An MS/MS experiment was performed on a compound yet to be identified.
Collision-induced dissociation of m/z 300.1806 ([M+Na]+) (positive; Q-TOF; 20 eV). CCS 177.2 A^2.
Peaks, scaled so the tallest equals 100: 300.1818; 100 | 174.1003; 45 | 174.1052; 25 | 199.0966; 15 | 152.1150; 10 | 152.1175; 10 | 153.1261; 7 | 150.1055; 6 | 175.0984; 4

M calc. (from [M+Na]+): 300.1806 - 22.9892 = 277.1914 Da
Candidates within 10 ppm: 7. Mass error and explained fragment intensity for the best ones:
C11H24FN5O2 -0.1 ppm, 52%
C12H28N3O2P -1.9 ppm, 55%
C13H28ClN3O -2.6 ppm, 55%
C14H23N5O +4.0 ppm, 100%
C11H27N5OS -8.1 ppm, 42%
The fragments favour C14H23N5O (+4.0 ppm; RDBE 6).
Can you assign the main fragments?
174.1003 C8H13N3Na+, loss of C6H10N2O
152.1175 C8H14N3+, loss of C6H9N2NaO
Candidate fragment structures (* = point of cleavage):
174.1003 *CNC(C)Cn1cc(C)cn1
152.1175 *CNC(C)Cn1cc(C)cn1
Conclusion: [(5-butyl-1,2,4-oxadiazol-3-yl)methyl][1-(4-methyl-1H-pyrazol-1-yl)propan-2-yl]amine, C14H23N5O, CCCCc1nc(CNC(C)Cn2cc(C)cn2)no1.
